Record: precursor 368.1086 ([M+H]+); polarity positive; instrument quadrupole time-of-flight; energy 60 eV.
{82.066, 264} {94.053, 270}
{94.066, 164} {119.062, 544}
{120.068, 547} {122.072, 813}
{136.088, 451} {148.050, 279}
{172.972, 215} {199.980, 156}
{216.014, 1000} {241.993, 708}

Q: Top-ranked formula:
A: C15H22BrN5O
Q: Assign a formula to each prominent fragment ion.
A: 241.993 C8H9BrN3O+; 216.014 C7H11BrN3+; 122.072 C6H8N3+
Q: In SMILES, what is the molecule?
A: CN(C)c1cc(NC(=O)NC2CC3CCC(C2)N3)ncc1Br
